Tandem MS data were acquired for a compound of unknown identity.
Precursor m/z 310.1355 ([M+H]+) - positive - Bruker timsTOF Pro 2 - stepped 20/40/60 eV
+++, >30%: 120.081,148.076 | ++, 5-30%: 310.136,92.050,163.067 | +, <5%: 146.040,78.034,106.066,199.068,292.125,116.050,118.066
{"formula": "C18H16FN3O", "smiles": "O=C(CCCc1ccccn1)Nc1cnc2c(F)cccc2c1"}
